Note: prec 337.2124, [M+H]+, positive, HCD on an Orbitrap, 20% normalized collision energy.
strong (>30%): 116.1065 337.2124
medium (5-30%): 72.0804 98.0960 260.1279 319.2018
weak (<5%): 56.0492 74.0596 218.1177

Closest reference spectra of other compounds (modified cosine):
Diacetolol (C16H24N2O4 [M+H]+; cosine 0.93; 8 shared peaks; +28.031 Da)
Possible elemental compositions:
C18H28N2O4 (+0.6 ppm), C13H29ClN6O2 (+3.2 ppm), C19H24N6 (-3.3 ppm), C12H29N6O3P (+3.7 ppm); 13 CHNOPSFCl formulas within 5 ppm
Formula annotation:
C18H28N2O4
What's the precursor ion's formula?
C18H29N2O4+
Class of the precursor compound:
Organooxygen compounds / Carbonyl compounds
Present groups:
amide; ketone; alcohol; secondary amine; benzene ring
Annotated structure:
CCCC(=O)Nc1ccc(OCC(O)CNC(C)C)c(C(C)=O)c1
Identify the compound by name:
acebutolol
